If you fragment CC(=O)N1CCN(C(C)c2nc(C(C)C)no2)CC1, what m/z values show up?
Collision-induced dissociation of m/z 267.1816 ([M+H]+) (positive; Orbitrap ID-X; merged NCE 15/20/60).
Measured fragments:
155.1179;999 "C8H15N2O+"
70.0649;249 "C4H8N+"
112.0755;241 "C6H10NO+"
113.1071;190 "C6H13N2+"
98.0837;36 "C5H10N2+"
